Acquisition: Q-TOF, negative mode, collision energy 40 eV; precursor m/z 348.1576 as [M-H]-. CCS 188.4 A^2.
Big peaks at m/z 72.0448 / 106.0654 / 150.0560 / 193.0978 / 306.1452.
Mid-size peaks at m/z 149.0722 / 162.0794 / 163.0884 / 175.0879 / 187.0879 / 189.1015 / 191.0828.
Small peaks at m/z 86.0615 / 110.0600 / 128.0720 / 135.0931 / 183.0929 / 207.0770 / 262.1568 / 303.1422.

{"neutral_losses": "C2H2O (ketene) to 306.1452", "formula": "C17H23N3O5", "smiles": "CCc1ccnc(C(=O)N2CCOC(CN(CC(=O)O)C(C)=O)C2)c1"}
